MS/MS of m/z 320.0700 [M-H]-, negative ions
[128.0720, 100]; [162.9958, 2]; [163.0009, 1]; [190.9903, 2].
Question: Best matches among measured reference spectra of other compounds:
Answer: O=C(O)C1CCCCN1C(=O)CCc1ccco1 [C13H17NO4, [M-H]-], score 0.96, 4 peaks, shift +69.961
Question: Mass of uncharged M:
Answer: 321.0768
Question: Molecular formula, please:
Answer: C16H16ClNO4
Question: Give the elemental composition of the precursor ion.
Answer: C16H15ClNO4-
Question: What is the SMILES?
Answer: O=C(Cc1coc2cc(Cl)ccc12)NC(CC1CC1)C(=O)O
Question: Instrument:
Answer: Bruker timsTOF Pro 2
Question: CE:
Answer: 40 eV
Question: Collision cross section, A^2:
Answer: 179.6
